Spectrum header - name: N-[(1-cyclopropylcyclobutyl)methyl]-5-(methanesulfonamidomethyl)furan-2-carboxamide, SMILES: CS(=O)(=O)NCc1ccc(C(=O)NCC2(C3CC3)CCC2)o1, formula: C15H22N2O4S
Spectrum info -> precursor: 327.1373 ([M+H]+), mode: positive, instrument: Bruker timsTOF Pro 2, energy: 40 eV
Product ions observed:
Strong: m/z 202.0174 122.0237
Medium: m/z 109.1017 94.0288
Weak: m/z 124.0397 96.0465 81.0703
Ion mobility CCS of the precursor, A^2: 175.0
